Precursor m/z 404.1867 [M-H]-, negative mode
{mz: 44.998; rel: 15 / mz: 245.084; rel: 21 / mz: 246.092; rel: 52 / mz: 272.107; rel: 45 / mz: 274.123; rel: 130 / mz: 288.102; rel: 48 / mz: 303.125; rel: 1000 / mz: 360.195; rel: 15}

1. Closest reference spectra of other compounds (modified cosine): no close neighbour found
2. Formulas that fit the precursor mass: C25H27NO4 (-0.1 ppm), C18H33ClN3O3P (-2.0 ppm), C15H29Cl2N9 (+4.1 ppm), C12H33Cl2N9S (-4.2 ppm); 45 CHNOPSFCl formulas within 5 ppm
3. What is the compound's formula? C25H27NO4
4. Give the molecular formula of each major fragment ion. 303.125 C20H17NO2-; 274.123 C19H16NO-; 246.092 C17H12NO-
5. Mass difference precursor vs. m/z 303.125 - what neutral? C5H9O2
6. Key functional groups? carboxylic acid; benzene ring; pyridine
7. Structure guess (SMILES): Cc1nc2ccccc2c(-c2ccc3c(c2)CCCO3)c1C(OC(C)(C)C)C(=O)O
8. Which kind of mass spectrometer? Orbitrap ID-X, MSn scans merged into one pseudo-MS2
9. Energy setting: merged NCE 15/20/40/60
